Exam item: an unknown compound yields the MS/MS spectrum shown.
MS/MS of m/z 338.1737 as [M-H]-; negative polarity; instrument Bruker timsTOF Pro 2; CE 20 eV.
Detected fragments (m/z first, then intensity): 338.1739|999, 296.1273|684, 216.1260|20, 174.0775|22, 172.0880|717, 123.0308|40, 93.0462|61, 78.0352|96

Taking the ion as [M-H]-, the neutral mass is 338.1737 + 1.0073 = 339.1810 Da.
Taking C17H21N7O from the 32 candidates at 10 ppm (+0.6 ppm error, RDBE 11).
Product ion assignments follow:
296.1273 C14H14N7O-, loss of propene (C3H6)
172.0880 C10H10N3-, loss of C7H10N4O
123.0308 C4H3N4O-, loss of C13H17N3
93.0462 C5H5N2-, loss of C12H15N5O
78.0352 C5H4N-, loss of C12H16N6O
Annotated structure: 5-ethyl-N-{[4-(propan-2-yl)-4H-1,2,4-triazol-3-yl]methyl}-1-(pyridin-2-yl)-1H-pyrazole-4-carboxamide (C17H21N7O), CCc1c(C(=O)NCc2nncn2C(C)C)cnn1-c1ccccn1
